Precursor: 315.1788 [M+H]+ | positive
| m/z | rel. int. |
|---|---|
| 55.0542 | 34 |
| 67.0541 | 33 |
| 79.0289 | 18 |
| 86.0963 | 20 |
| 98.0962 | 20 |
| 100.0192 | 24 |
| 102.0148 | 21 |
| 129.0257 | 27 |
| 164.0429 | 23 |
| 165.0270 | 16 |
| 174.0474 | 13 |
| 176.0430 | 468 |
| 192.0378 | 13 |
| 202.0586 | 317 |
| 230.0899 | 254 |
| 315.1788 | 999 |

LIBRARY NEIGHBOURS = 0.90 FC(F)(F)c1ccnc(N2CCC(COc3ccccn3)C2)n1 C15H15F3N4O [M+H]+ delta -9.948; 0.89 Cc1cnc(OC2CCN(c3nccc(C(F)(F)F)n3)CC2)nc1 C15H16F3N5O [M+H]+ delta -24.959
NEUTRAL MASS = 314.1718
FORMULA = C15H21F3N4
GROUPS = tertiary amine, piperidine, pyrimidine, trifluoromethyl
SMILES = FC(F)(F)c1ccnc(N2CCC(N3CCCCC3)CC2)n1
INSTRUMENT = Orbitrap ID-X, MSn scans merged into one pseudo-MS2
COLLISION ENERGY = stepped or merged NCE 15/20/40/45/60
